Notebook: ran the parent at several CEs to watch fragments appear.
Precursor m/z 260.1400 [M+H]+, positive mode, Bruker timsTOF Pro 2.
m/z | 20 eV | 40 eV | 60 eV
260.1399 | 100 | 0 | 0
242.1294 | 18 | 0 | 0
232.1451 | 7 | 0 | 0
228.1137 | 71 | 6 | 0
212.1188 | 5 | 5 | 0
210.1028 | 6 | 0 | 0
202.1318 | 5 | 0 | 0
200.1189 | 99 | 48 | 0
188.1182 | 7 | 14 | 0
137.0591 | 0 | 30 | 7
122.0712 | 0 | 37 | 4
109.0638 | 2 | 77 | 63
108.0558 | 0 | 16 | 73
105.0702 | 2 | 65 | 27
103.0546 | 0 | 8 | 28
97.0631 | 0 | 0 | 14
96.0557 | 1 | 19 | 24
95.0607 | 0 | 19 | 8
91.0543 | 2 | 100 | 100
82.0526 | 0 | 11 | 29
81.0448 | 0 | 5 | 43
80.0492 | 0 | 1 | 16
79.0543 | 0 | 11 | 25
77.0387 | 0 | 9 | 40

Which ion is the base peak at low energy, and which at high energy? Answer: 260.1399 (C14H18N3O2+) and 91.0543 (C7H7+), respectively.
MolecularFormula: C14H17N3O2
Please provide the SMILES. COCC(=O)Nc1cc(CCc2ccccc2)n[nH]1
